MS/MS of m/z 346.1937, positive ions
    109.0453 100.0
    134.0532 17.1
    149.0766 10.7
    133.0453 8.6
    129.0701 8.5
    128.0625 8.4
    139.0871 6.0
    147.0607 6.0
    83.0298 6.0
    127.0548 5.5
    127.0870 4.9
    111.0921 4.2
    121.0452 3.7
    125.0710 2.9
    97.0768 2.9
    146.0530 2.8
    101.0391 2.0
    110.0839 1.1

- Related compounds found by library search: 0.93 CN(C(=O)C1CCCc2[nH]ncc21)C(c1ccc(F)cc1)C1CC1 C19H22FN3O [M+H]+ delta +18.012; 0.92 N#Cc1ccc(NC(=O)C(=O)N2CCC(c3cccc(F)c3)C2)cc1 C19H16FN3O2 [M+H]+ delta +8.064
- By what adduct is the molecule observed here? [M+H]+
- Formula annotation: C19H24FN3O2
- For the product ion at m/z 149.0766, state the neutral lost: C9H15N3O2
- Are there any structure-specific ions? 109.0453 = fluorobenzyl
- Moieties: amide; benzene ring; pyrazole; aryl fluoride
- Molecular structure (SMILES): c1(C)nn(C)c(C)c1OCC(=O)N(C)C(c1ccc(F)cc1)C1CC1
- MS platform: Bruker timsTOF Pro 2
- Energy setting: 60 eV
- CCS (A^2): 184.2
